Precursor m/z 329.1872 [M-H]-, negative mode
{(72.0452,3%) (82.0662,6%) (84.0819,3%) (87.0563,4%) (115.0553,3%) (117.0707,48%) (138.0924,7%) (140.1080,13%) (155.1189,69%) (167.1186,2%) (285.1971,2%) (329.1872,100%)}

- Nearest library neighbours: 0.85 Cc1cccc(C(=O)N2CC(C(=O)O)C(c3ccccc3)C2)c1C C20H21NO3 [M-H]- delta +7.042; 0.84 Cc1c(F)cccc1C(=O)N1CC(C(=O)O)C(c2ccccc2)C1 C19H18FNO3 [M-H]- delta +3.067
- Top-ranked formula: C19H26N2O3
- Top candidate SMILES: CC(C(=O)NC1CCCC1)N1CC(C(=O)O)C(c2ccccc2)C1
- Which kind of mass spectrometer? Orbitrap ID-X, MSn scans merged into one pseudo-MS2
- Energy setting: merged NCE 20/40/45/60
